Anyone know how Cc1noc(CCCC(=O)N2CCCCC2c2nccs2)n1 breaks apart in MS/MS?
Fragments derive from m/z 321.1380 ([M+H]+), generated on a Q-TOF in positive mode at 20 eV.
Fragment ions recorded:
84.081 15
86.007 2
125.071 2
153.066 100
169.080 32
321.139 36
CCS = 167.9
